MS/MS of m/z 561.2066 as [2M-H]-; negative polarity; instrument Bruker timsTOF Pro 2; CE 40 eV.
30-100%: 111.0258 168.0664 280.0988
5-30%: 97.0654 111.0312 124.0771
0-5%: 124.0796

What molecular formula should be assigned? C14H16FNO4. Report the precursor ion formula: C28H31F2N2O8-. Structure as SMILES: CC(CNC(=O)C1CC1C(=O)O)Oc1ccccc1F. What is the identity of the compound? 2-{[2-(2-fluorophenoxy)propyl]carbamoyl}cyclopropane-1-carboxylic acid.
